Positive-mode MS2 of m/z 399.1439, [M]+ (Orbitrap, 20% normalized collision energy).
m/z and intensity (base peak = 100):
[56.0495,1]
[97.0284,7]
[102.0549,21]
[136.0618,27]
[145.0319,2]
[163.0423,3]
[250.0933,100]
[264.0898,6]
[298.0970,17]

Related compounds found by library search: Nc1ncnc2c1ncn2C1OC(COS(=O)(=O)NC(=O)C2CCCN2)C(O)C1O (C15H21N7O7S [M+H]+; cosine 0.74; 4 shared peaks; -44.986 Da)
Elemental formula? C15H23N6O5S+
Ontology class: Nucleosides, nucleotides, and analogues > 5-deoxyribonucleosides > 5-deoxy-5-thionucleosides
What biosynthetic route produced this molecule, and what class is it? Carbohydrates / Nucleosides
Annotation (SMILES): C[S+](CCC(N)C(=O)O)CC1OC(n2cnc3c(N)ncnc32)C(O)C1O
Identified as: S-adenosyl-L-methionine
